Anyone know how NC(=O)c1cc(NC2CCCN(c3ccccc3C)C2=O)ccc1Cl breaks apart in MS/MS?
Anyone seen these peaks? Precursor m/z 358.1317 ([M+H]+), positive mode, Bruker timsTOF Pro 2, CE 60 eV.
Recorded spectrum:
91.055 <13> [C7H7+], 99.000 <9>, 107.074 <10> [C7H9N+], 117.058 <9> [C8H7N+], 118.066 <19> [C8H8N+], 120.081 <11> [C8H10N+]
126.011 <10> [C6H5ClN+], 130.066 <20> [C9H8N+], 143.073 <10> [C10H9N+], 144.081 <14> [C10H10N+], 145.089 <9> [C10H11N+], 154.006 <17> [C7H5ClNO+]
160.113 <18> [C11H14N+], 174.092 <20> [C11H12NO+], 181.017 <7> [C8H6ClN2O+], 188.108 <100> [C12H14NO+]
